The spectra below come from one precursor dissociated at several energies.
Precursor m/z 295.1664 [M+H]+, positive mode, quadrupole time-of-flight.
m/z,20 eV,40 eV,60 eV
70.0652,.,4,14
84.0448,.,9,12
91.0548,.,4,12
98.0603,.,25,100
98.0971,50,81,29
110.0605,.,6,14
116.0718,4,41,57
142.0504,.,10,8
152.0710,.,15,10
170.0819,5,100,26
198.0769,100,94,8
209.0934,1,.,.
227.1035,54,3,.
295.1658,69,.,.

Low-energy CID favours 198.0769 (C9H12NO4+), whereas high-energy CID favours 98.0603 (C5H8NO+).
1. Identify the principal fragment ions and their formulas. 227.1035 C10H15N2O4+, 198.0769 C9H12NO4+, 170.0819 C8H12NO3+, 152.0710 C8H10NO2+, 116.0718 C5H10NO2+, 110.0605 C6H8NO+, 98.0971 C6H12N+, 98.0603 C5H8NO+
2. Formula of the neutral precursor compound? C15H22N2O4
3. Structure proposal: O=C(O)C1CCN(C(=O)C2CC(=O)N(C3CCCC3)C2)C1
